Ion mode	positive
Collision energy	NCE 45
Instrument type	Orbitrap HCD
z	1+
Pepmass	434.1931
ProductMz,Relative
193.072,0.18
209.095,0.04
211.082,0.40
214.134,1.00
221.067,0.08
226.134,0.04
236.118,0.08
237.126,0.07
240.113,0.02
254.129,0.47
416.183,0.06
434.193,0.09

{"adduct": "[M+H]+", "fragments": "416.183 C22H22N7O2+; 254.129 C15H16N3O+; 236.118 C15H14N3+; 226.134 C14H16N3+; 221.067 C9H9N4O3+; 214.134 C13H16N3+; 193.072 C8H9N4O2+", "formula": "C22H23N7O3", "rdbe": "15", "smiles": "Cn1c(=O)c2c(ncn2CC(=O)Nc2ccccc2-c2cn3c(n2)CCCC3)n(C)c1=O"}
